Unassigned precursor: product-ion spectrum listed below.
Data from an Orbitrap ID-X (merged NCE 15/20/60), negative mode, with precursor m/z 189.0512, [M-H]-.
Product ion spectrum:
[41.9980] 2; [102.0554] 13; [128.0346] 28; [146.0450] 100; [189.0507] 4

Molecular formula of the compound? C6H10N2O5. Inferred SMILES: NC(=O)NC(CCC(=O)O)C(=O)O. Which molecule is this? Carglumic acid.
